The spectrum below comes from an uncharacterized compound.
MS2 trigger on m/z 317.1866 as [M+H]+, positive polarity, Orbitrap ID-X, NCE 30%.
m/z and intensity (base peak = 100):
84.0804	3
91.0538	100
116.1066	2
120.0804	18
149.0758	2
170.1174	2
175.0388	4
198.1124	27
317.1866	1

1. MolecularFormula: C18H24N2O3
2. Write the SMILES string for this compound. COC1CCCN(C(=O)C2CC(=O)N(Cc3ccccc3)C2)C1
